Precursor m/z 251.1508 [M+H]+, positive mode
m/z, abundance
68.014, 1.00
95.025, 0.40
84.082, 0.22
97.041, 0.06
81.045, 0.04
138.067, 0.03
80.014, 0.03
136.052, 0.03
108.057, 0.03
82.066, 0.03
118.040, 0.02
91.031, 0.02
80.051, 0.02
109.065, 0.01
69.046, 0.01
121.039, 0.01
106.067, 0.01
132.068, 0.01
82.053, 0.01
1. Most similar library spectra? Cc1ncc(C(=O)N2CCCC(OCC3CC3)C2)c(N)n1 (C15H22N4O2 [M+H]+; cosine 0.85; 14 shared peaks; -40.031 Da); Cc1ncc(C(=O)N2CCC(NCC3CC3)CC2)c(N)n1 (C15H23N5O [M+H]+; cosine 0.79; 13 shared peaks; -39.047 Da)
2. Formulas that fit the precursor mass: C12H18N4O2 (+2.2 ppm), C9H19FN4O3 (-2.4 ppm), C10H23N2O3P (-4.4 ppm), C7H19ClN8 (+5.6 ppm), C11H22O6 (+7.5 ppm); 7 CHNOPSFCl formulas within 10 ppm
3. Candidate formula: C12H18N4O2
4. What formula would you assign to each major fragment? 138.067 C6H8N3O+; 84.082 C5H10N+; 68.014 C3H2NO+
5. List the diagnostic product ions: 84.082 = tetrahydropyridinium (piperidine type)
6. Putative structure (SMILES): COC1CCCN(C(=O)c2cnc(C)nc2N)C1
7. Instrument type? Bruker timsTOF Pro 2
8. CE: 60 eV
9. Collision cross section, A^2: 157.6
